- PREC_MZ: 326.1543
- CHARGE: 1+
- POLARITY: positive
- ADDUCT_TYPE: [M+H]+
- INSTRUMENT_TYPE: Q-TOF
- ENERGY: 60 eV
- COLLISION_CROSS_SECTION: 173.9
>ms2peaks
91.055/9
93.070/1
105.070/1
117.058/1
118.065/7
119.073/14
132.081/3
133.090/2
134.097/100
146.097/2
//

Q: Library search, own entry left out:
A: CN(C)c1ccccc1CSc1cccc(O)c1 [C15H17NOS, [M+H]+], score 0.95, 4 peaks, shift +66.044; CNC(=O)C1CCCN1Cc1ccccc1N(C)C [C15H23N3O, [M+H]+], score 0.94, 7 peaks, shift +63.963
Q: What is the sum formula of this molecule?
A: C15H23N3O3S
Q: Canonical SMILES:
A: Cc1cccc(N2CCN(S(=O)(=O)N3CCOCC3)CC2)c1
Q: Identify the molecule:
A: 4-{[4-(3-methylphenyl)piperazin-1-yl]sulfonyl}morpholine
